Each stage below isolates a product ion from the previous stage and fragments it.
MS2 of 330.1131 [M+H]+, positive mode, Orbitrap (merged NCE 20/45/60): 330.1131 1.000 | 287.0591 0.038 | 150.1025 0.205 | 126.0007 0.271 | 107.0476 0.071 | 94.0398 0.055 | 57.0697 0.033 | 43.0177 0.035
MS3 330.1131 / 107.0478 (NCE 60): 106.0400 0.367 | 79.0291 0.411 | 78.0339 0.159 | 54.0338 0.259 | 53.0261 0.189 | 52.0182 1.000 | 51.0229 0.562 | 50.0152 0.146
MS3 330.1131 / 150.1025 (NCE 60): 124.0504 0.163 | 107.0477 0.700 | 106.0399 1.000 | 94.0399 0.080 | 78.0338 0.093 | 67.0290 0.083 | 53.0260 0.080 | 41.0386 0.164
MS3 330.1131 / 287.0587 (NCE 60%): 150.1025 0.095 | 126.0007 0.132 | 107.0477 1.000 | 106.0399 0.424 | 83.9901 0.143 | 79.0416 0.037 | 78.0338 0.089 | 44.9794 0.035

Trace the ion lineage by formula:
C14H16N7OS+, minus C3H7 gives C11H9N7OS+
Question: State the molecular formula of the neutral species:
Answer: C14H15N7OS
Question: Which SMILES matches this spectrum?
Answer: C(c1cc(-c2nnc3sc(-c4cc(C)on4)nn23)n[nH]1)C(C)C
